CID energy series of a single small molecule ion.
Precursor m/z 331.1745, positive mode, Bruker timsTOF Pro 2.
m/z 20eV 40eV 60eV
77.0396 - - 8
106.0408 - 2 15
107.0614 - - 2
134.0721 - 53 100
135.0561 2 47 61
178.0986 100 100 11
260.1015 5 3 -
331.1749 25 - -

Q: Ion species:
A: [M+H]+
Q: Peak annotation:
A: 178.0986 C9H12N3O+, 135.0561 C7H7N2O+
Q: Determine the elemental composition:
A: C15H21F3N4O
Q: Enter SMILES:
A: c12[nH]nc(C(=O)N3CCN(CC(F)(F)F)CC3(C)C)c1CCC2
